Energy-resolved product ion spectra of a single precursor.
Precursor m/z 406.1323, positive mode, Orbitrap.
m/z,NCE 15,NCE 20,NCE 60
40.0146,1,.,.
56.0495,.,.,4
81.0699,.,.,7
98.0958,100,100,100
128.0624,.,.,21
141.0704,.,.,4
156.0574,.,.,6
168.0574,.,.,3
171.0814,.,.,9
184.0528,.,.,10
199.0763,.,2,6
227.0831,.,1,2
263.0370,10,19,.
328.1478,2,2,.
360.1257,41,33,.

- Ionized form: [M+H]+
- Fragment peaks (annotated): 360.1257 C19H22NO4S+, 263.0370 C13H11O4S+, 184.0528 C12H8O2+, 98.0958 C6H12N+
- Formula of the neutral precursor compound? C20H23NO6S
- Structure, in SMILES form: COc1ccccc1Oc1ccc(S(=O)(=O)NC2(C(=O)O)CCCCC2)cc1
